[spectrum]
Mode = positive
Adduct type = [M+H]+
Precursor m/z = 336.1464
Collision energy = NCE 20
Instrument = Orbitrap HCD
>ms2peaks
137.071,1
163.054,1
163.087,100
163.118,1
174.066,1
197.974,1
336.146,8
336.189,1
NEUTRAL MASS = 335.1382
CANDIDATE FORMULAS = C11H23F2NO8 (-0.1 ppm), C12H22ClF4N3O (+1.1 ppm), C18H17N5O2 (+2.7 ppm), C12H24F3NO4S (+3.9 ppm); 25 CHNOPSFCl formulas within 5 ppm
FORMULA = C18H17N5O2
RDBE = 13
SMILES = Cn1nc2c(cc1=O)CC(NC(=O)c1cnc3ccccc3n1)CC2
